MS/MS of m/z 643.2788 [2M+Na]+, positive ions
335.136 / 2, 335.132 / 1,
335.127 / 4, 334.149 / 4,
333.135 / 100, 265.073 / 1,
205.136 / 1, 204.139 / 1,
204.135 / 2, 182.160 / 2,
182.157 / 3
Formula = C14H22N4O2S
Smiles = O=C(CN(CC1CCCO1)C1CCCC1)Nc1nncs1
Instrument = Bruker timsTOF Pro 2
Collision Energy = stepped 20/40/60 eV
